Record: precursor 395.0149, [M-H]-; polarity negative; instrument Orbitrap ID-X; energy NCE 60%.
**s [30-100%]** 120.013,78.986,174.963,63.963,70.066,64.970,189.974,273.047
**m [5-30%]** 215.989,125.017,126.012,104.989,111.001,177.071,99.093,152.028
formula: C13H17ClN2O6S2
smiles: CS(=O)(=O)N1CCCN(S(=O)(=O)c2cc(Cl)cc(C(=O)O)c2)CC1
